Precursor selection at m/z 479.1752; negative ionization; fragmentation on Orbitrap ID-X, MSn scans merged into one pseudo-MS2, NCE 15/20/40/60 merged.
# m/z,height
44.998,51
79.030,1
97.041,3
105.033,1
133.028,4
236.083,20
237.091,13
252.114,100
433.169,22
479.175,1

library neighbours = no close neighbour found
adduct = [M+HCOO]-
candidate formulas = C16H30N6O4S2 (0.0 ppm), C12H26F3N8O4P (+0.7 ppm), C24H26N4O2S (-1.5 ppm), C18H37Cl2FN2S2 (+2.5 ppm), C14H27N8O6P (-4.9 ppm); 94 CHNOPSFCl formulas within 5 ppm
formula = C24H26N4O2S
precursor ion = C25H27N4O4S-
groups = amide, benzene ring, thiophene, pyrazole
smiles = CC(C)c1ccc(-c2cc3c(=O)n(CCC(=O)NCCc4cccs4)ccn3n2)cc1
